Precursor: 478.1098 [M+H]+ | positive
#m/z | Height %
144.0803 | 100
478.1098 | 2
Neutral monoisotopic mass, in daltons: 477.1028. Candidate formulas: C15H21F5N5O3PS (+0.5 ppm), C23H22Cl2FN3O3 (+0.6 ppm), C21H23N3O6S2 (-0.6 ppm), C14H20F4N5O7P (-2.4 ppm); 187 CHNOPSFCl formulas within 5 ppm. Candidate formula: C21H23N3O6S2. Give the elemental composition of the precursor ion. C21H24N3O6S2+. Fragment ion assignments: 144.0803 C10H10N+. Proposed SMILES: CCOc1ccc(N2C(=O)CCS2(=O)=O)cc1S(=O)(=O)NCCc1c[nH]c2ccccc12. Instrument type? Orbitrap ID-X. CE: NCE 15.
